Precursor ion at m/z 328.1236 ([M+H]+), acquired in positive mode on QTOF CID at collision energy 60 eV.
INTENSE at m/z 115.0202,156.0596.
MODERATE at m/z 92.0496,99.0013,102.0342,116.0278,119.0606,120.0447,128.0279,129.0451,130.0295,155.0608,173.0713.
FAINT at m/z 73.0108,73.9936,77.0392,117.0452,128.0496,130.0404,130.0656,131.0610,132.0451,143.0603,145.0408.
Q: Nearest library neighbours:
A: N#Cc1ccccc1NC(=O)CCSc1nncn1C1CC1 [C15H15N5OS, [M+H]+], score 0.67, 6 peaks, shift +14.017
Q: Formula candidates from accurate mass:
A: C17H23Cl2NO (+2.0 ppm), C16H17N5OS (+2.9 ppm), C11H23FN3O3PS (-5.7 ppm); 50 CHNOPSFCl formulas within 10 ppm
Q: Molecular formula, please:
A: C16H17N5OS
Q: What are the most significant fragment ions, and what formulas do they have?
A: 156.0596 C6H10N3S+, 155.0608 C10H7N2+, 116.0278 C3H6N3S+
Q: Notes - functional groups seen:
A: amide; nitrile; thioether; benzene ring
Q: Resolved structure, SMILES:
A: c1cccc(C#N)c1NC(=O)CCSc1nnc(C)n1CC=C
